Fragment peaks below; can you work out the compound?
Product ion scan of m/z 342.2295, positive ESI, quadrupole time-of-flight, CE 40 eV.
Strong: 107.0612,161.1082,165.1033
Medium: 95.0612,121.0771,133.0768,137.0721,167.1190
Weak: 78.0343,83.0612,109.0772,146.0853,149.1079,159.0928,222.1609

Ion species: [M+H]+. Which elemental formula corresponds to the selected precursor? C19H28N5O+. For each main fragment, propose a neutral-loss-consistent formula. 165.1033 C9H13N2O+, 161.1082 C10H13N2+, 107.0612 C6H7N2+. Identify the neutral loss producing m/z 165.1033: C10H15N3. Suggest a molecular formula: C19H27N5O. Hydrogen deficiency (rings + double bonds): 9. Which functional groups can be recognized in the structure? secondary amine; aniline nitrogen; pyridine; piperidine; pyrazole. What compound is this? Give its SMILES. Cn1cc(C2OCCCC2NC2CCN(c3ccccn3)CC2)cn1.
